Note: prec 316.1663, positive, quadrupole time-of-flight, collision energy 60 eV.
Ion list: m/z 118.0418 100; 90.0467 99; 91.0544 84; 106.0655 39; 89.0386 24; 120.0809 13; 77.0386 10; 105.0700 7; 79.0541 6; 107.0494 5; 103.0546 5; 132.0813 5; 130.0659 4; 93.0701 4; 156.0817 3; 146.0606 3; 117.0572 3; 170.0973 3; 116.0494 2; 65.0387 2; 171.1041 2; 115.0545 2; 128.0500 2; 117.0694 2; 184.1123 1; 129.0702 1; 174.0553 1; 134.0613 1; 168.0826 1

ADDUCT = [M+H]+
DIAGNOSTIC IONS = 91.0544 = benzyl/tropylium, 77.0386 = phenyl
FORMULA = C17H21N3O3
SMILES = CC(C)CC(NC(=O)c1ccc(Cn2ccnc2)cc1)C(=O)O
NAME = 2-({4-[(1H-imidazol-1-yl)methyl]phenyl}formamido)-4-methylpentanoic acid
